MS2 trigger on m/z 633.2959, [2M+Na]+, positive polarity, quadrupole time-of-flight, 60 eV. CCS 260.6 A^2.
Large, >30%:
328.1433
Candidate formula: C19H19N3O
Assign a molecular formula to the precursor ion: C38H38N6NaO2+
